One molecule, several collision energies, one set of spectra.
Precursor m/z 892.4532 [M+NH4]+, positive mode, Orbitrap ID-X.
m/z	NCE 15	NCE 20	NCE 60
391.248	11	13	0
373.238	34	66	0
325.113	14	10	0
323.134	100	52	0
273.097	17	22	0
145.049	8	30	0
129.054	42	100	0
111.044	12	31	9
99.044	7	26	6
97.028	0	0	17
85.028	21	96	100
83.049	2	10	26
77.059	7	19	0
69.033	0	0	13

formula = C42H66O19
class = Steroids and steroid derivatives / Steroid lactones
smiles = COC1C(O)C(OC2CCC3(C)C(CCC4C3CCC35COC6(COC(=O)C6)C3CCC45O)C2)OC(C)C1OC1OC(CO)C(OC2OC(CO)C(O)C(O)C2O)C(O)C1O
